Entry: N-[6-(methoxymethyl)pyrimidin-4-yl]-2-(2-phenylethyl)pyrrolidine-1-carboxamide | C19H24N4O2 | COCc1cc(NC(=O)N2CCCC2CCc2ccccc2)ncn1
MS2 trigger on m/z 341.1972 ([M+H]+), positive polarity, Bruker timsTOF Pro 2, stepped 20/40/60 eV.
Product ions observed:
```text
- 341.198	100 = C19H25N4O2+
- 166.062	77 = C7H8N3O2+
- 176.144	45 = C12H18N+
- 91.055	33 = C7H7+
- 202.123	27 = C13H16NO+
- 117.071	20 = C9H9+
- 107.025	13 = C5H3N2O+
- 98.061	11 = C5H8NO+
- 184.113	8 = C13H14N+
- 115.055	6 = C9H7+
- 141.067	6
- 134.036	5 = C6H4N3O+
- 131.086	5 = C10H11+
- 129.070	5 = C10H9+
```
